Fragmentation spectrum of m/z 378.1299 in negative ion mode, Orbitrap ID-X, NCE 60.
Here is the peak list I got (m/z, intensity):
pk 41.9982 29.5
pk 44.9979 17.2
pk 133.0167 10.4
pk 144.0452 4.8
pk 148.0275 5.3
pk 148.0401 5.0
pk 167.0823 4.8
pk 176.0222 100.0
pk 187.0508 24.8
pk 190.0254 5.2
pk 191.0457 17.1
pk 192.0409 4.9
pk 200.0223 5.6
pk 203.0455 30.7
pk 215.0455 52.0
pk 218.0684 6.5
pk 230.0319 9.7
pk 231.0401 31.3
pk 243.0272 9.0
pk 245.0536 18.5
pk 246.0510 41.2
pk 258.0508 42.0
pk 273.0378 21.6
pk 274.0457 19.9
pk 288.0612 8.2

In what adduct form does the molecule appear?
[M+HCOO]-
What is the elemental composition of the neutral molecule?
C16H19N3O5
Molecular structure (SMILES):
COC1=Cc2c(nc3n(c2=O)C(C)C(=O)NC3(O)C(C)C)OC=C1
